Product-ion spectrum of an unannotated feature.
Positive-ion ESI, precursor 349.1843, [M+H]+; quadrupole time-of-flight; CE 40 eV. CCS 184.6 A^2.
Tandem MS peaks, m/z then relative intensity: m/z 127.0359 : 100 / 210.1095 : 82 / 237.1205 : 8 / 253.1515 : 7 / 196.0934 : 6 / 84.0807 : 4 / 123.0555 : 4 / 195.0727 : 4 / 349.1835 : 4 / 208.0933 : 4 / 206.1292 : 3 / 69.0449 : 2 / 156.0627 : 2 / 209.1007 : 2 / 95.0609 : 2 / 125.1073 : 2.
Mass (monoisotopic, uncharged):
348.1762
Give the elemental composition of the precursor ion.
C18H23F2N4O+
Name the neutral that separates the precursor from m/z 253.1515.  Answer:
C4H4N2O
Which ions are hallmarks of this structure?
84.0807 = tetrahydropyridinium (piperidine type)
Formula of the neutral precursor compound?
C18H22F2N4O
Q: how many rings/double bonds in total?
9
Annotation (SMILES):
c1nccn1C(C)C(=O)NC1CCCN(Cc2c(F)cccc2F)C1
